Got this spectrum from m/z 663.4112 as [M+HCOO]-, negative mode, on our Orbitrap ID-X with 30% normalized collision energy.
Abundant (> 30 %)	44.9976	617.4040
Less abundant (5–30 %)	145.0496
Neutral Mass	618.4132
Precursor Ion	C37H59O10-
Fragments	617.4040 C36H57O8-; 44.9976 CHO2-
Neutral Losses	CH2O2 (formic acid from the adduct) to 617.4040
Formula	C36H58O8
Rdbe	8
Class	Lipids and lipid-like molecules / Prenol lipids
Np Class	Terpenoids > Triterpenoids
Groups	alcohol, glycoside
Smiles	CC1OC(OC2CCC3(C)C(CCC4(C)C3C=CC35OCC6(CCC(C)(C)CC63)C(O)CC45C)C2(C)CO)C(O)C(O)C1O
